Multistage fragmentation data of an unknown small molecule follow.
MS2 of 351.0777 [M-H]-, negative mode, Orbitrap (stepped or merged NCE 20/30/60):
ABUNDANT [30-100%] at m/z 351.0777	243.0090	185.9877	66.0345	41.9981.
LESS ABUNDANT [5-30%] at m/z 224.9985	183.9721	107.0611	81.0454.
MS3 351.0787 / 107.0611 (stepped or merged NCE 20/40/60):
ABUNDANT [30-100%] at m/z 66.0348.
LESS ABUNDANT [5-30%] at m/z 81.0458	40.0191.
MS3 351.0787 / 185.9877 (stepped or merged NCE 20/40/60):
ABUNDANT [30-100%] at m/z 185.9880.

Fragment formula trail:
C16H17Cl2N4O-, minus C10H10Cl2N2O gives C6H7N2-
C16H17Cl2N4O-, minus C8H11N3O gives C8H6Cl2N-
FORMULA: C16H18Cl2N4O
SMILES: Cc1cc(C(=O)N2CCCN(c3ccc(Cl)c(Cl)c3)CC2)n[nH]1
